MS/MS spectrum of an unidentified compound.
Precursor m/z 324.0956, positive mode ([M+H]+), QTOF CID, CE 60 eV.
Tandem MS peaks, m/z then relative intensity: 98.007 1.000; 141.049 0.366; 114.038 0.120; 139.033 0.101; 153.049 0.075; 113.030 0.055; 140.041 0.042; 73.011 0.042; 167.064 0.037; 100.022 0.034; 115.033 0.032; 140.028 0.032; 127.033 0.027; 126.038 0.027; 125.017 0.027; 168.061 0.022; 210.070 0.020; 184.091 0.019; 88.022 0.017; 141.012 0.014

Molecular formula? C13H17N5OS2
What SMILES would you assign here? Cc1csc(N2CCN(C(=O)NCc3nccs3)CC2)n1
